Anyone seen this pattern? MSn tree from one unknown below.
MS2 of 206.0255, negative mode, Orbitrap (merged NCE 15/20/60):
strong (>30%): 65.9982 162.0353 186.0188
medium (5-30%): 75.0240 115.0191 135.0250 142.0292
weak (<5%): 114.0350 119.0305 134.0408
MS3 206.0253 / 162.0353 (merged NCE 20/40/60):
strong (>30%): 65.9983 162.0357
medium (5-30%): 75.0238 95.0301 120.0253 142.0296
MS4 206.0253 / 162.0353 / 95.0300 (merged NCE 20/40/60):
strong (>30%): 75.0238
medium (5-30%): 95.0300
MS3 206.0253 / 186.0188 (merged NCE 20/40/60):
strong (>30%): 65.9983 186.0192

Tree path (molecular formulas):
C10H5FNO3-, minus CO2 gives C9H5FNO-, minus C3HNO gives C6H4F-
C10H5FNO3-, minus FH gives C10H4NO3-
Adduct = [M-H]-
Formula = C10H6FNO3
Smiles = Fc1ccccc1-c1oncc1C(=O)O
